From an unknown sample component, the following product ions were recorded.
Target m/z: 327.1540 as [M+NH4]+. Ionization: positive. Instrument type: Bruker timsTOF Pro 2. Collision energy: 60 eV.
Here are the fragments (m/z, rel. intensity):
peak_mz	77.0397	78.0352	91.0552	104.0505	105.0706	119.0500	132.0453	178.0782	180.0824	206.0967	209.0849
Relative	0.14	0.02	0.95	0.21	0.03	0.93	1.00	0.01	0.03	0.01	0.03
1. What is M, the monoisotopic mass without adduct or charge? 309.1212
2. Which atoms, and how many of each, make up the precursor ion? C15H23N2O6+
3. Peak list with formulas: 209.0849 C14H11NO+; 132.0453 C8H6NO+; 119.0500 C8H7O+; 91.0552 C7H7+; 77.0397 C6H5+
4. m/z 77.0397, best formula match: C6H5+
5. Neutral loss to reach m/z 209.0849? CH12NO5
6. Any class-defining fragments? 91.0552 = benzyl/tropylium; 77.0397 = phenyl
7. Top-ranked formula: C15H19NO6
8. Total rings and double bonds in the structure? 7
9. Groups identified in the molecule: carboxylic acid, amide, methoxy, benzene ring, morpholine
10. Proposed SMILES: COc1cccc(OC)c1CC(=O)N1CCOC(C(=O)O)C1
11. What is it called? 4-[2-(2,6-dimethoxyphenyl)acetyl]morpholine-2-carboxylic acid
